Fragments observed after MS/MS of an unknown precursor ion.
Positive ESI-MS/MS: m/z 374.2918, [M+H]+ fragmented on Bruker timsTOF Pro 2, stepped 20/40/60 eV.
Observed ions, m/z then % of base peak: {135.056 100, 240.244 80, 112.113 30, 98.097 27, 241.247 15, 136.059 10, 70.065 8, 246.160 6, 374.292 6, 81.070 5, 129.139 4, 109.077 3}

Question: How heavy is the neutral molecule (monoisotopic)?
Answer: 373.2842
Question: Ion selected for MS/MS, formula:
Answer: C21H36N5O+
Question: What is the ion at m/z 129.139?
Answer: C7H17N2+
Question: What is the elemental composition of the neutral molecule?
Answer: C21H35N5O
Question: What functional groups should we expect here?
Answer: tertiary amine, urea, pyridine, piperidine
Question: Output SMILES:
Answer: Cc1cc(NC(=O)N(C)C2CCCCC2N(C)C2CCN(C)CC2)ccn1
